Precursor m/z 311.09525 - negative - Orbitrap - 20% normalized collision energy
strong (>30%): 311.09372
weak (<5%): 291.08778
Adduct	[M-H]-
Neutral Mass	312.1023
Candidate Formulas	C16H13FN4O2 (+0.9 ppm), C11H14ClFN8 (+3.6 ppm), C8H20N6O3S2 (-4.2 ppm); 23 CHNOPSFCl formulas within 5 ppm
Formula	C16H13FN4O2
Precursor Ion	C16H12FN4O2-
Smiles	Oc1cccc(Nc2ncc(F)c(Nc3cccc(O)c3)n2)c1
